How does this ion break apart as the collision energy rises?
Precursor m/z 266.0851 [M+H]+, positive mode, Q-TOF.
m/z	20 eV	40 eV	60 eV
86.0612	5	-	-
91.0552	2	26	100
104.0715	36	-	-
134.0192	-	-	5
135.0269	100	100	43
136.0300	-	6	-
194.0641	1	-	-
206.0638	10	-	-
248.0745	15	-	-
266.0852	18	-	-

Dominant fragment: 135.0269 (C8H7S+) at low energy, 91.0552 (C7H7+) at high energy.
1. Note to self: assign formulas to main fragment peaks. 248.0745 C13H14NO2S+; 135.0269 C8H7S+; 104.0715 C4H10NO2+; 91.0552 C7H7+
2. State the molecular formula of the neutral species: C13H15NO3S
3. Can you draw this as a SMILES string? CN(CCC(=O)O)C(=O)C1CSc2ccccc21
4. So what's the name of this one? 3-[1-(2,3-dihydro-1-benzothiophen-3-yl)-N-methylformamido]propanoic acid
